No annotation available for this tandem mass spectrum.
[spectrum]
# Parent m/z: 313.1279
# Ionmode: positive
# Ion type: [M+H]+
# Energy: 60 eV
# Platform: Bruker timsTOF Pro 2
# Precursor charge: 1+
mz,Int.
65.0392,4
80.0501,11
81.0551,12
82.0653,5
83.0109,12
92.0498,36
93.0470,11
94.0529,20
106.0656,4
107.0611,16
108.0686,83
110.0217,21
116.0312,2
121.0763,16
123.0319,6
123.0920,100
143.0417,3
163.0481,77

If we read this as [M+H]+, the neutral should be 313.1279 - 1.0073 = 312.1206 Da.
Of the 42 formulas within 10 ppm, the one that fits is C14H15F3N4O (+2.7 ppm, RDBE 8).
Breaking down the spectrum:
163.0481 C6H6F3N2+, loss of C8H10N2O
123.0920 C7H11N2+, loss of C7H5F3N2O
108.0686 C6H8N2+, loss of C8H8F3N2O
94.0529 C5H6N2+, loss of C9H10F3N2O
92.0498 C6H6N+, loss of C8H10F3N3O
Pieces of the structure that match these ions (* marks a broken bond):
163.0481 *Cc1ccn(CC(F)(F)F)n1
123.0920 *N(C)c1ccc(C)cn1
94.0529 *Cc1ccn(C*)n1
92.0498 *c1ccc(C)cn1
The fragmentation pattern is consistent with Cc1ccc(N(C)C(=O)Cc2ccn(CC(F)(F)F)n2)nc1, formula C14H15F3N4O.
